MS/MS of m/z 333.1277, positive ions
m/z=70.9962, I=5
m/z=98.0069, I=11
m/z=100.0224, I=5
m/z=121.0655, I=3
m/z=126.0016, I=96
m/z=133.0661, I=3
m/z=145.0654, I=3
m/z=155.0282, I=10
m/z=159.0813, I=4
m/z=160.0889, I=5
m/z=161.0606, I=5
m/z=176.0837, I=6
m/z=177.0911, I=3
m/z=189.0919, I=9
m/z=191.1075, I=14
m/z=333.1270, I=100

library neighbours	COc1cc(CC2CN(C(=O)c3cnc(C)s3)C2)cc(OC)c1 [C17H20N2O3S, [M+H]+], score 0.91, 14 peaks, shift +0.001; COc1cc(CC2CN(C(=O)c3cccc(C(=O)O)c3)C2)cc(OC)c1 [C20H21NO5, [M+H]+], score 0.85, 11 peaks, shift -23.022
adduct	[M+H]+
formula	C17H20N2O3S
smiles	c1(C)ncsc1C(=O)N1CC(Cc2cc(OC)cc(OC)c2)C1
name	5-{3-[(3,5-dimethoxyphenyl)methyl]azetidine-1-carbonyl}-4-methyl-1,3-thiazole
instrument	Bruker timsTOF Pro 2
collision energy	20/40/60 eV combined
ccs	173.8
